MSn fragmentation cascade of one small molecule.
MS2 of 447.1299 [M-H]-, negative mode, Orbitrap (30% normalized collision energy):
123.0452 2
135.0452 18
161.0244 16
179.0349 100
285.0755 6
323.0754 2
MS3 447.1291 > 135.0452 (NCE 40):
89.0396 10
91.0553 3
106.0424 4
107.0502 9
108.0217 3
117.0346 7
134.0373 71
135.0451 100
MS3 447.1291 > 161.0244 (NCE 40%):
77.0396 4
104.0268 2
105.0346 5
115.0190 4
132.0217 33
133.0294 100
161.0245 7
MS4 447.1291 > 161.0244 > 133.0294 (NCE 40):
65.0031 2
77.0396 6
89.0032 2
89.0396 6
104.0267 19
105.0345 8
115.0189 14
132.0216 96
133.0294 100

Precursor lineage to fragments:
C22H23O10- -(C14H16O8)-> C8H7O2-
C22H23O10- -(C13H18O7)-> C9H5O3- -(CO)-> C8H5O2-
Which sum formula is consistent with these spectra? C22H24O10
Likely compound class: Organic oxygen compounds > Organooxygen compounds > Carbohydrates and carbohydrate conjugates
From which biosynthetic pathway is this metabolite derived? Shikimates and Phenylpropanoids > Phenylpropanoids (C6-C3)
Tentative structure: O=C(C=Cc1ccc(O)c(O)c1)OCc1ccccc1OC1OC(CO)C(O)C(O)C1O
Name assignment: populoside
What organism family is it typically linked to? Salicaceae
